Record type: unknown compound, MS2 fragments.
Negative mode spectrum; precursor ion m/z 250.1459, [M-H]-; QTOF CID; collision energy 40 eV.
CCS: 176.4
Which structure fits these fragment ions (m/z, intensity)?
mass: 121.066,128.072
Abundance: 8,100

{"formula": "C14H21NO3", "smiles": "CN(C(=O)CC1=CCCCC1)C1CC(C(=O)O)C1"}
